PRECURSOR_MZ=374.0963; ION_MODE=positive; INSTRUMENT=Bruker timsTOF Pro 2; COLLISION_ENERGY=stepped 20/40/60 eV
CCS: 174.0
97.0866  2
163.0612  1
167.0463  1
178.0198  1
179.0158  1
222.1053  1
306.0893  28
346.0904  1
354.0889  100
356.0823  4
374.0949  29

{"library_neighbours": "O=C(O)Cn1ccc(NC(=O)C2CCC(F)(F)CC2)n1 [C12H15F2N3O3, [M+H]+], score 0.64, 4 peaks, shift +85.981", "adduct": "[M+Na]+", "formula": "C13H19F2N3O4S", "precursor_ion": "C13H19F2N3NaO4S+", "fragments": "356.0823 C13H17F2N3NaO3S+, 354.0889 C13H18FN3NaO4S+", "smiles": "C1CCC(C)C(C(=O)O)N1S(=O)(=O)c1c(C(F)F)c(C)nn1C"}
